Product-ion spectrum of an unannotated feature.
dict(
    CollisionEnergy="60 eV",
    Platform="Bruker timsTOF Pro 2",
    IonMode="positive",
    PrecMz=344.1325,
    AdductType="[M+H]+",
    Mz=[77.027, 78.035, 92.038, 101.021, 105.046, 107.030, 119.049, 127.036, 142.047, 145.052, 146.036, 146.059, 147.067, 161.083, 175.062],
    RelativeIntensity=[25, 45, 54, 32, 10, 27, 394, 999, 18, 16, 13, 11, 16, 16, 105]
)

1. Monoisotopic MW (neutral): 343.1245
2. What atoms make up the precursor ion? C17H16F2N5O+
3. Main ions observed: 175.062 C8H7N4O+, 127.036 C7H5F2+
4. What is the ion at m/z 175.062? C8H7N4O+
5. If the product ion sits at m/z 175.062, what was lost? C9H9F2N
6. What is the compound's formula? C17H15F2N5O
7. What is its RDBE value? 12
8. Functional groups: amide, benzene ring, pyridine, aryl fluoride
9. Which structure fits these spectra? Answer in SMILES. CCN(Cc1c(F)cccc1F)C(=O)c1ccnc(-n2cncn2)c1
